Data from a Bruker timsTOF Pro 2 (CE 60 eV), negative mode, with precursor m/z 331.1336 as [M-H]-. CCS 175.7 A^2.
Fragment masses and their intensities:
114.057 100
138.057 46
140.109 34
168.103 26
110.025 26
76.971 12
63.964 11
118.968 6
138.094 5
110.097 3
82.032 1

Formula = C14H24N2O5S
Smiles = CC1CCC(NS(=O)(=O)CC(=O)N2CCCC2C(=O)O)CC1
